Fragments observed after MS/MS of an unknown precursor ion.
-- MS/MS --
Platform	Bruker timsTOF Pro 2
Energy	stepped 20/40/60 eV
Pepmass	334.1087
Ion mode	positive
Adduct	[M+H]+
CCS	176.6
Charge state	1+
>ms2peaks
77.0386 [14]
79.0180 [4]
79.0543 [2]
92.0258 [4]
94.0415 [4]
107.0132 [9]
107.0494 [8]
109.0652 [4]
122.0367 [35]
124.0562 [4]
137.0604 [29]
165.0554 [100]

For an [M+H]+ ion, the uncharged species has mass 334.1087 - 1.0073 = 333.1014 Da.
Elemental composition C17H16FNO5 (+0.5 ppm, RDBE 10), picked from 73 formulas within 10 ppm.
Interpretation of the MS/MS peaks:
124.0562 C7H7FN+, loss of C10H10O5
122.0367 C7H6O2+, loss of C10H11FNO3
107.0494 C7H7O+, loss of C10H10FNO4
92.0258 C6H4O+, loss of C11H13FNO4
77.0386 C6H5+, loss of C11H12FNO5; phenyl
Portions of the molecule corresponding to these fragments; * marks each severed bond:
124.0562 *NC(*)c1ccccc1F
77.0386 *c1ccccc1*
Hence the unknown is COc1cc(OC)cc(C(=O)NC(C(=O)O)c2ccccc2F)c1, corresponding to C17H16FNO5.
